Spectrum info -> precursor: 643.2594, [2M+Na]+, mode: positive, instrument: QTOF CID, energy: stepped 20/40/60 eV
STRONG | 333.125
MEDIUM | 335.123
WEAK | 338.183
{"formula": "C15H22N2O3S"}
